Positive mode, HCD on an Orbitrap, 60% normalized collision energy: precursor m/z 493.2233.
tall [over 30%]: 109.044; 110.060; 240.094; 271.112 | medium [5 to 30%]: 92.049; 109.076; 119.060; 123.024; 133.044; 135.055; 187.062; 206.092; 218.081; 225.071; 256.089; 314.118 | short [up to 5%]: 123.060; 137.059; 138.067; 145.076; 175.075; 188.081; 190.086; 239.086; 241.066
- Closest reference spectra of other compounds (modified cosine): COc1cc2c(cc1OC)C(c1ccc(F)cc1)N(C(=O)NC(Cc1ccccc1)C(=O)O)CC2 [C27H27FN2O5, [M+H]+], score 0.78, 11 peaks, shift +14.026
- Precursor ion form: [M+H]+
- Which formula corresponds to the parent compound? C27H29FN4O4
- MS2 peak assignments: 271.112 C17H16FO2+, 133.044 C9H6F+, 109.044 C7H6F+
- Canonical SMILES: c1ccc(CNC(=O)C(C)NC(=O)N2CCc3cc(OC)c(OC)cc3C2c2ccc(F)cc2)nc1
